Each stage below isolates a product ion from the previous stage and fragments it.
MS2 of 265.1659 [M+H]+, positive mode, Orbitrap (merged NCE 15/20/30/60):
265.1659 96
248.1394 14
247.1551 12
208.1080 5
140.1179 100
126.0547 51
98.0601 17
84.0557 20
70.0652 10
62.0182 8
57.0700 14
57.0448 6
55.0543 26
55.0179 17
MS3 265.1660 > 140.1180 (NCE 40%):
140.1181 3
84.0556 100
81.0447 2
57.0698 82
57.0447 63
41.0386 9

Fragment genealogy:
C13H21N4O2+ -(C6H7NO2)-> C7H14N3+
formula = C13H20N4O2
smiles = CC(C)Cn1cc(NC(=O)C2CCNC(=O)C2)cn1
